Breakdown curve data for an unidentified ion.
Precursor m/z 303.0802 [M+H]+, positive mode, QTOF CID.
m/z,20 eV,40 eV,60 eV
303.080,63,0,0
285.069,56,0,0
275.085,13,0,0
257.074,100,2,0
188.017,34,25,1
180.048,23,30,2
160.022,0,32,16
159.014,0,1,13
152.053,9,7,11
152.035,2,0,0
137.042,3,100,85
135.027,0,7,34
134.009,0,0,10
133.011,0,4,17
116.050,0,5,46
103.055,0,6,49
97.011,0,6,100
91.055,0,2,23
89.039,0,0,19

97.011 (C5H5S+) becomes the base peak at high energy, while 257.074 (C14H13N2OS+) holds that role at low energy.
Peak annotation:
285.069 C15H13N2O2S+; 275.085 C14H15N2O2S+; 257.074 C14H13N2OS+; 180.048 C9H10NOS+; 160.022 C9H6NS+; 152.053 C8H10NS+; 137.042 C8H9S+; 135.027 C8H7S+
Neutral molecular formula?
C15H14N2O3S
Putative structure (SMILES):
O=C(O)c1ccc(C(=O)N2CCCC2c2ccsc2)cn1
